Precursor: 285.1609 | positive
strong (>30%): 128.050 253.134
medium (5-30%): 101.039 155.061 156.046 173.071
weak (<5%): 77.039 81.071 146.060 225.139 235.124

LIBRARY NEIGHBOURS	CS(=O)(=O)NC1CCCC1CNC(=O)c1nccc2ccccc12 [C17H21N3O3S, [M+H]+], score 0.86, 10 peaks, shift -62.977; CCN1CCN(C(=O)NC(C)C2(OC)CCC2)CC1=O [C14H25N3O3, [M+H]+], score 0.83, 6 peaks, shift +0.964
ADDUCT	[M+H]+
NEUTRAL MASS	284.1525
FORMULA	C17H20N2O2
PRECURSOR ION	C17H21N2O2+
DIAGNOSTIC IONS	77.039 = phenyl
GROUPS	amide; methoxy; benzene ring; pyridine
NAME	N-[1-(1-methoxycyclobutyl)ethyl]isoquinoline-1-carboxamide
SMILES	COC1(C(C)NC(=O)c2nccc3ccccc23)CCC1
INSTRUMENT	Bruker timsTOF Pro 2
COLLISION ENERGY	20/40/60 eV combined
